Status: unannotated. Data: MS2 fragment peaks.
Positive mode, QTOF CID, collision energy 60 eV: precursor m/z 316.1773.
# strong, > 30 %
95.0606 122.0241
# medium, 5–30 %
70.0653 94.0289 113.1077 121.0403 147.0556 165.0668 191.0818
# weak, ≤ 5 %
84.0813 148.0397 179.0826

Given [M+H]+, one obtains M = 316.1773 - 1.0073 = 315.1700 Da.
Against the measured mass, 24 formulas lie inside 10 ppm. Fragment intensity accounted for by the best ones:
C16H21N5O2 +1.6 ppm, 100%
C13H22FN5O3 -2.0 ppm, 85%
C14H26N3O3P -3.7 ppm, 85%
C11H22ClN9 +4.3 ppm, 100%
Coverage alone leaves C16H21N5O2 and C11H22ClN9 tied. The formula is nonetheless C16H21N5O2 (+1.6 ppm, RDBE 9).
Product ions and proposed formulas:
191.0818 C10H11N2O2+, loss of C6H11N3
165.0668 C8H9N2O2+, loss of C8H13N3
147.0556 C8H7N2O+, loss of C8H15N3O
122.0241 C6H4NO2+, loss of C10H18N4
121.0403 C6H5N2O+, loss of C10H17N3O
113.1077 C6H13N2+, loss of C10H9N3O2
95.0606 C5H7N2+, loss of C11H15N3O2
94.0289 C5H4NO+, loss of C11H18N4O
70.0653 C4H8N+, loss of C12H14N4O2
Bond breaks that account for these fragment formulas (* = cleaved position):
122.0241 *C(=O)c1cccnc1O
113.1077 *CN1CCCN(*)CC1
95.0606 *Cc1nccn1C
94.0289 *c1cccnc1O
So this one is 3-{4-[(1-methyl-1H-imidazol-2-yl)methyl]-1,4-diazepane-1-carbonyl}pyridin-2-ol, C16H21N5O2, with SMILES Cn1ccnc1CN1CCCN(C(=O)c2cccnc2O)CC1.
